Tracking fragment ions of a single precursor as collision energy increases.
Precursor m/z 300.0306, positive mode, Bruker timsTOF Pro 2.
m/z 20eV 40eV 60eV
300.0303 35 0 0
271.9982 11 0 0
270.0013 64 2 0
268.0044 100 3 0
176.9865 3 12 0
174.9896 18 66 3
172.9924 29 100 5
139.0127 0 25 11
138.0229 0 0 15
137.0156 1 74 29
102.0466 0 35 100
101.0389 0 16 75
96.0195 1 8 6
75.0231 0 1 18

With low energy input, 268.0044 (C11H8Cl2N3O+) is the prominent product ion; with high energy input, 102.0466 (C8H6+) is.
ADDUCT	[M+H]+
FRAGMENTS	268.0044 C11H8Cl2N3O+, 172.9924 C8H7Cl2+, 138.0229 C8H7Cl+, 137.0156 C8H6Cl+, 102.0466 C8H6+, 101.0389 C8H5+, 75.0231 C6H3+
FORMULA	C12H11Cl2N3O2
SMILES	COC(=O)c1ncn(CCc2cccc(Cl)c2Cl)n1
